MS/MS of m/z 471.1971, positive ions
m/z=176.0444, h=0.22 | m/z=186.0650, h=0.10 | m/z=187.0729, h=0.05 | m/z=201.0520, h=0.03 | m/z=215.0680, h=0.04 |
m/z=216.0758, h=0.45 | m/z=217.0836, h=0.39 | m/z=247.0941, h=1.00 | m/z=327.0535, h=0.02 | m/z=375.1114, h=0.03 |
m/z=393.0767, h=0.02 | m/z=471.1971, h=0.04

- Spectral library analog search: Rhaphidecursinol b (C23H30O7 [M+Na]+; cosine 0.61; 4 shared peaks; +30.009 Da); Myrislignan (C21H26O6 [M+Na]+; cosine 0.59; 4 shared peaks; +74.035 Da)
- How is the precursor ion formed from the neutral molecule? [M+Na]+
- Candidate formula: C24H32O8
- Formula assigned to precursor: C24H32NaO8+
- Fragment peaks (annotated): 247.0941 C12H16NaO4+, 217.0836 C11H14NaO3+, 216.0758 C11H13NaO3+, 215.0680 C11H12NaO3+, 201.0520 C10H10NaO3+, 187.0729 C10H12NaO2+, 186.0650 C10H11NaO2+, 176.0444 C8H9NaO3+
- Into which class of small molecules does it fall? Organic oxygen compounds / Organooxygen compounds
- Classification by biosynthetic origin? Shikimates and Phenylpropanoids / Lignans / Neolignans
- Structural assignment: C=CCC12C=C(OC)C(=O)C(OC)(OC)C1C1C(C=CC)=CC2(OC)C(=O)C1(OC)OC
- Name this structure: Isoasatone A
- Which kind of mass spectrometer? Orbitrap ID-X, MSn scans merged into one pseudo-MS2
- Energy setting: merged NCE 20/30/40/60
